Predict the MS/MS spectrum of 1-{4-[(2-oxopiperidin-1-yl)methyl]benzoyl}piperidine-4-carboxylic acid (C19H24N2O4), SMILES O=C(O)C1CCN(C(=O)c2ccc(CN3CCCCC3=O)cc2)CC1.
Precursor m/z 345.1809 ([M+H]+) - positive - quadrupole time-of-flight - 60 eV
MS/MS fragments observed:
|| mass || INTENSITY || Ion ||
|| 77.039 || 49 || C6H5+ ||
|| 82.065 || 144 || C5H8N+ ||
|| 84.080 || 53 || C5H10N+ ||
|| 89.039 || 156 || C7H5+ ||
|| 90.046 || 111 || C7H6+ ||
|| 91.054 || 999 || C7H7+ ||
|| 105.033 || 97 || C7H5O+ ||
|| 107.049 || 53 || C7H7O+ ||
|| 116.050 || 43 || C8H6N+ ||
|| 117.070 || 45 || C9H9+ ||
|| 118.042 || 88 || C8H6O+ ||
|| 128.062 || 51 || C10H8+ ||
|| 129.070 || 65 || C10H9+ ||
|| 132.081 || 37 || C9H10N+ ||
|| 146.060 || 47 || C9H8NO+ ||
|| 156.081 || 114 || C11H10N+ ||
|| 172.113 || 41 || C12H14N+ ||
|| 188.108 || 124 || C12H14NO+ ||
|| 216.103 || 140 || C13H14NO2+ ||
|| 218.118 || 208 || C13H16NO2+ ||
Collision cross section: 191.6
